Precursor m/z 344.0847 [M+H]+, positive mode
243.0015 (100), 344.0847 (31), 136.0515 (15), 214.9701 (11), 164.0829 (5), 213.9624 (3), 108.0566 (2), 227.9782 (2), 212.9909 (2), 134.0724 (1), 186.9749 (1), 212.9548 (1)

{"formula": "C15H22BrNO3", "precursor_ion": "C15H23BrNO3+", "groups": "methoxy, secondary amine, benzene ring, aryl bromide", "name": "N-(5-bromo-2-ethoxy-3-methoxybenzyl)-N-(tetrahydro-2-furanylmethyl)amine", "smiles": "CCOc1c(CNCC2CCCO2)cc(Br)cc1OC", "instrument": "Orbitrap ID-X", "collision_energy": "NCE 20"}
